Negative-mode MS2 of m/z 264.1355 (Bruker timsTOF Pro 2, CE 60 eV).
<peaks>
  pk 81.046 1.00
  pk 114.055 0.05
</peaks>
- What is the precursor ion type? [M-H]-
- Calc. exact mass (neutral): 265.1426
- Which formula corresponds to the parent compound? C13H19N3O3
- What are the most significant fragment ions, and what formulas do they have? 114.055 C5H8NO2-; 81.046 C4H5N2-
- What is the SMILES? Cc1nccn1CCCC(=O)N1CCC(C(=O)O)C1
